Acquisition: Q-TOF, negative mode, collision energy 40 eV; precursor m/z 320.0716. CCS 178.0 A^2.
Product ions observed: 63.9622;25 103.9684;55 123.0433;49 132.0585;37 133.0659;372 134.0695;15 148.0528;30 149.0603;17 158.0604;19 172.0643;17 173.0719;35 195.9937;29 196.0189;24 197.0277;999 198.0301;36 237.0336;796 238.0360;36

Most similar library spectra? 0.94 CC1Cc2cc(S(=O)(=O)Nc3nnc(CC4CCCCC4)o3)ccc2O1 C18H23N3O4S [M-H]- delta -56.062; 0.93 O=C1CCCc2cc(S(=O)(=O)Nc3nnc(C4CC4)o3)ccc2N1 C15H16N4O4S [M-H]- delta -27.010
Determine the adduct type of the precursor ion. [M-H]-
Proposed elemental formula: C14H15N3O4S
Fragmentation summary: 197.0277 C9H9O3S-, 133.0659 C9H9O-
Give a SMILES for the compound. CC1Cc2cc(S(=O)(=O)Nc3nnc(C4CC4)o3)ccc2O1
Known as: N-(5-cyclopropyl-1,3,4-oxadiazol-2-yl)-2-methyl-2,3-dihydro-1-benzofuran-5-sulfonamide
